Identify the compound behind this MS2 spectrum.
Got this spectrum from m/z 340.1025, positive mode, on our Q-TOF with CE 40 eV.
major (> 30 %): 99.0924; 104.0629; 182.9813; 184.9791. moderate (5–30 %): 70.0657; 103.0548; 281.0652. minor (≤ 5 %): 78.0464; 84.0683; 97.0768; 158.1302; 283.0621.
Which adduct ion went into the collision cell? [M+H]+. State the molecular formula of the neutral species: C15H22BrN3O. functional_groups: amide, tertiary amine, benzene ring, piperazine, aryl bromide. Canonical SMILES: CC(c1ccc(Br)cc1)N1CCN(CCC(N)=O)CC1.
